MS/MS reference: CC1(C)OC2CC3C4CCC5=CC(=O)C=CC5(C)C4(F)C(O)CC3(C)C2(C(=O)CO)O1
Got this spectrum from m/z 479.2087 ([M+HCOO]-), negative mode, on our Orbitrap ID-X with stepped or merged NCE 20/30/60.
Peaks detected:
│ M/Z │ height │
│ 44.998 │ 999 │
│ 187.039 │ 38 │
│ 265.122 │ 39 │
│ 310.120 │ 26 │
│ 337.143 │ 205 │
│ 357.149 │ 37 │
│ 375.160 │ 126 │
│ 413.196 │ 99 │
│ 479.207 │ 164 │
